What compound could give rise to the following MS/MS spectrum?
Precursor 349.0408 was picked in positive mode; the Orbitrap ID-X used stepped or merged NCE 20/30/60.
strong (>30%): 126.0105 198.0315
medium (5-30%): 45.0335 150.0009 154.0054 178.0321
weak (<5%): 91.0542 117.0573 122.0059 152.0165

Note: [M+H]+ assumed; M = 349.0408 - 1.0073 = 348.0335 Da.
Taking C16H13ClN2O3S from the 68 candidates at 5 ppm (-0.1 ppm error, RDBE 11).
Breaking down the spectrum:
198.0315 C9H9ClNO2+, loss of C7H5NOS
178.0321 C9H8NOS+, loss of C7H6ClNO2
154.0054 C7H5ClNO+, loss of C9H9NO2S
150.0009 C7H4NOS+, loss of C9H10ClNO2
126.0105 C6H5ClN+, loss of C10H9NO3S
122.0059 C6H4NS+, loss of C10H10ClNO3
45.0335 C2H5O+, loss of C14H9ClN2O2S
Best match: 2-(1,3-benzoxazol-2-ylsulfanyl)ethyl 4-chlorophenylcarbamate (C16H13ClN2O3S), SMILES Clc1ccc(NC(=O)OCCSc2nc3ccccc3o2)cc1
